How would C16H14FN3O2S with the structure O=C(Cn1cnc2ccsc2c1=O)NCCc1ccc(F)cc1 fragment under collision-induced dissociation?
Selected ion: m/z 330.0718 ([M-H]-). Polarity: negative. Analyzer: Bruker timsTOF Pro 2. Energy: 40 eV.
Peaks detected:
(81.9755,4);
(107.9926,5);
(110.0068,3);
(137.0171,14) "C6H5N2S-";
(150.9974,100) "C6H3N2OS-";
(165.0127,64) "C7H5N2OS-"
